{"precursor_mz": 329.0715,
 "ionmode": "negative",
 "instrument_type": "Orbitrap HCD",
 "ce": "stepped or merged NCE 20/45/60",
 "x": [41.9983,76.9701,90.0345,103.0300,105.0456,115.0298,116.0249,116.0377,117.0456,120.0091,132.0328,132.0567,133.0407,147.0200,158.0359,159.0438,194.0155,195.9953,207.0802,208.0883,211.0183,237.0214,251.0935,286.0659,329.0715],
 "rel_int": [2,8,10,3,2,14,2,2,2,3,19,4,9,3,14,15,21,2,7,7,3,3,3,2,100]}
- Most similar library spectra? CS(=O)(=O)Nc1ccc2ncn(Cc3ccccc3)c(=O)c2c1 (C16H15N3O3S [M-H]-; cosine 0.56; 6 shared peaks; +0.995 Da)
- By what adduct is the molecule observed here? [M-H]-
- Composition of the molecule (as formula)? C15H14N4O3S
- Structure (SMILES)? c1(-c2ccc(NS(C)(=O)=O)cc2)nc(Cc2cccnc2)no1
